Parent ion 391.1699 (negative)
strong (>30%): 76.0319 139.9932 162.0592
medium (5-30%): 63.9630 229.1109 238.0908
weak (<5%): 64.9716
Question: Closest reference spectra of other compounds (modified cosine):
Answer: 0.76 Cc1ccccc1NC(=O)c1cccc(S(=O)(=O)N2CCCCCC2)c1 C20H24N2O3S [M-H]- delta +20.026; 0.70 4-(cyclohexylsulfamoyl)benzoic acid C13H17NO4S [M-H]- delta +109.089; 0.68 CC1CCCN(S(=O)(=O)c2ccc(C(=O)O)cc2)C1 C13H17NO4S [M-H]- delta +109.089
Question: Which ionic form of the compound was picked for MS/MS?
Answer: [M-H]-
Question: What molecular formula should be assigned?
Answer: C20H28N2O4S
Question: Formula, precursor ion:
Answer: C20H27N2O4S-
Question: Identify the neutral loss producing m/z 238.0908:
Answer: C8H11NO2
Question: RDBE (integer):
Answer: 8
Question: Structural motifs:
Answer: amide, sulfonamide, benzene ring
Question: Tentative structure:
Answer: O=C(NC1CCOC1C1CC1)c1ccc(S(=O)(=O)N2CCCCCC2)cc1
Question: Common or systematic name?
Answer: 4-(azepane-1-sulfonyl)-N-(2-cyclopropyloxolan-3-yl)benzamide
Question: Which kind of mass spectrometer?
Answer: Bruker timsTOF Pro 2
Question: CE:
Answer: 60 eV
Question: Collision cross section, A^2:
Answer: 205.7
